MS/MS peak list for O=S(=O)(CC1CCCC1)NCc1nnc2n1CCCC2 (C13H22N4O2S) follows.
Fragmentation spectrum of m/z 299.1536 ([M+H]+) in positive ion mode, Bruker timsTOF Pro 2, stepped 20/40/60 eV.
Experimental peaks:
MZ=110.059, I=59; MZ=123.068, I=55, ion=C5H7N4+; MZ=124.088, I=227, ion=C6H10N3+; MZ=136.088, I=264, ion=C7H10N3+; MZ=151.099, I=115, ion=C7H11N4+; MZ=153.114, I=145, ion=C7H13N4+; MZ=181.055, I=30, ion=C7H9N4S+; MZ=299.155, I=999, ion=C13H23N4O2S+
